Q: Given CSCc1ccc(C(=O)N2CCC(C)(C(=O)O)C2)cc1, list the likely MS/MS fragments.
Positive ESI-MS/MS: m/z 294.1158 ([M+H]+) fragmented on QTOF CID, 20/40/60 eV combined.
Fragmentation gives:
strong (>30%): 165.038 [C9H9OS+] 118.042 [C8H6O+] 90.047 [C7H6+]
medium (5-30%): 294.117 [C15H20NO3S+] 89.039 [C7H5+] 248.111 [C14H18NOS+] 137.043 [C8H9S+]
